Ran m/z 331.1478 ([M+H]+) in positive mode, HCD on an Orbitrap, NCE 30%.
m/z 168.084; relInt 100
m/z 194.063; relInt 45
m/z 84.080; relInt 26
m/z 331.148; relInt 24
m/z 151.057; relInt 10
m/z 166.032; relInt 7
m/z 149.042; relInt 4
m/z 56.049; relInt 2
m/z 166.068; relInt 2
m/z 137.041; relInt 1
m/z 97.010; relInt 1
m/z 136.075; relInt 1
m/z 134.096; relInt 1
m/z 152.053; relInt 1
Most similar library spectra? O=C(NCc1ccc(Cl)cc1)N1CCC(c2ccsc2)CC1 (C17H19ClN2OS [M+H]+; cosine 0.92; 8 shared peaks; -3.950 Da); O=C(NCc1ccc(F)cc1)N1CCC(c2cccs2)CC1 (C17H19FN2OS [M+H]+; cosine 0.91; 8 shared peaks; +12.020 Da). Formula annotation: C18H22N2O2S. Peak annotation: 194.063 C10H12NOS+; 168.084 C9H14NS+; 84.080 C5H10N+. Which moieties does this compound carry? urea, benzene ring, piperidine, thiophene. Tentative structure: c1cc(OCC)ccc1NC(=O)N1CCC(c2cccs2)CC1.
